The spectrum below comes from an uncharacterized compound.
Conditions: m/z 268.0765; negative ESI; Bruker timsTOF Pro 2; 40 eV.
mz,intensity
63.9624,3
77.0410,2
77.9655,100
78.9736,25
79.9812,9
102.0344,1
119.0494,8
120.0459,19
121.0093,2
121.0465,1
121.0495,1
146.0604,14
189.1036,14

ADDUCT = [M-H]-
FRAGMENTS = 189.1036 C11H13N2O-, 146.0604 C9H8NO-, 120.0459 C7H6NO-, 119.0494 C8H7O-, 79.9812 H2NO2S-, 78.9736 HNO2S-, 77.9655 NO2S-
FORMULA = C11H15N3O3S
RDBE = 6
GROUPS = amide; sulfonamide; benzene ring; piperazine
SMILES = NS(=O)(=O)N1CCN(C(=O)c2ccccc2)CC1
